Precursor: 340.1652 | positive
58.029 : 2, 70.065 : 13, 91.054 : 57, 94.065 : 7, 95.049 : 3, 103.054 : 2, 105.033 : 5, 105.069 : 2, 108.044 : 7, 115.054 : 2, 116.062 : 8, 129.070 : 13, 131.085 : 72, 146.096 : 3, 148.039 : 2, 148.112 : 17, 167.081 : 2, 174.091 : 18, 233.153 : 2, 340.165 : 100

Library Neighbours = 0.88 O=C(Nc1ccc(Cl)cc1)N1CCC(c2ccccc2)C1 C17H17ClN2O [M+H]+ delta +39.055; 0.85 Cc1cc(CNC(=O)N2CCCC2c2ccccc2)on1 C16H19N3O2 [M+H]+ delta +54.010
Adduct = [M+H]+
Formula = C19H21N3O3
Fragments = 174.091 C11H12NO+, 148.112 C10H14N+, 131.085 C10H11+, 129.070 C10H9+, 91.054 C7H7+
Diagnostic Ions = 91.054 = benzyl/tropylium; 70.065 = pyrrolinium (proline/pyrrolidine immonium)
Smiles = NC(=O)COc1ccc(NC(=O)N2CCCC2c2ccccc2)cc1
Instrument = Orbitrap ID-X
Collision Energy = merged NCE 15/20/60
